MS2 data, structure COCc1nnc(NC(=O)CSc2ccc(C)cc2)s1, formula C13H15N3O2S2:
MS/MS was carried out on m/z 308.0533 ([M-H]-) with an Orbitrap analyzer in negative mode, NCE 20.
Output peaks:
LARGE (above 30% of base peak): 144.0228 / 308.0522 | MEDIUM (5-30%): 205.0429 | SMALL (below 5%): 57.9751 / 123.0266 / 163.0213
